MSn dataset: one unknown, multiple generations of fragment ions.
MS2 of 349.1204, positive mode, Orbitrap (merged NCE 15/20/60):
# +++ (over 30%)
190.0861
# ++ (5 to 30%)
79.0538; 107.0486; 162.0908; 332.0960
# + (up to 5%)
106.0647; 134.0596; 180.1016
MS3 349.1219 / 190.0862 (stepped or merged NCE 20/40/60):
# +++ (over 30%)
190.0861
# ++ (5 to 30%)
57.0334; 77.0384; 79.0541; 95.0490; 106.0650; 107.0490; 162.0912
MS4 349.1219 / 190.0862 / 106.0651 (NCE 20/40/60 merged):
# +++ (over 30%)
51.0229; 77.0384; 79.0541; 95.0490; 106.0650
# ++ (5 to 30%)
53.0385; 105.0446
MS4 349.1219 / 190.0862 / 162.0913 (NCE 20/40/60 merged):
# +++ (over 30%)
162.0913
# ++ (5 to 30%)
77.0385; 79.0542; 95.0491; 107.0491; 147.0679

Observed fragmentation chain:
C17H21N2O4S+, minus C6H9NO2S gives C11H12NO2+, minus C4H4O2 gives C7H8N+
C17H21N2O4S+, minus C6H9NO2S gives C11H12NO2+, minus CO gives C10H12NO+
ADDUCT: [M+NH4]+
FORMULA: C17H17NO4S
SMILES: O=C(OCC(=O)c1cccs1)c1ccc(C)c(NC(=O)CC)c1
